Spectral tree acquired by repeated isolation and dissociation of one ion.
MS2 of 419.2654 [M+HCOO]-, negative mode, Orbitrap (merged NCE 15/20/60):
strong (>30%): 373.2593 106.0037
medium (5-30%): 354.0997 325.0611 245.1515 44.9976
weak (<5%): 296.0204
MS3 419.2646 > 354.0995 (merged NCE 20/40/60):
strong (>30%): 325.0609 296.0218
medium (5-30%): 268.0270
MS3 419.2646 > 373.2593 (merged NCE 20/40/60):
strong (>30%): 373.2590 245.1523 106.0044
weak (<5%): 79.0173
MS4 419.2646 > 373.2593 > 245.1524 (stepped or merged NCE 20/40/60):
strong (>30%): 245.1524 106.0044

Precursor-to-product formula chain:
C22H35N4O4- -(CH2O2)-> C21H33N4O2- -(C7H14NO)-> C14H19N3O-
1. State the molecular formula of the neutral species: C21H34N4O2
2. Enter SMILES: CCCCC1CCC(c2nc(C#N)c(NCCCN3CCOCC3)o2)CC1
